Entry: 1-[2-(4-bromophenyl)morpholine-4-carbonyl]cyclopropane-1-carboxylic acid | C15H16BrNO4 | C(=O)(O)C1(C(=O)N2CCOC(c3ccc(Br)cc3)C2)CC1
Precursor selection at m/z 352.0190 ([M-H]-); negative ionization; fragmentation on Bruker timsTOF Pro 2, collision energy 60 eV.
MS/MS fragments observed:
78.9185:100 (Br-)
85.0289:54 (C4H5O2-)
196.9604:6 (C8H6BrO-)
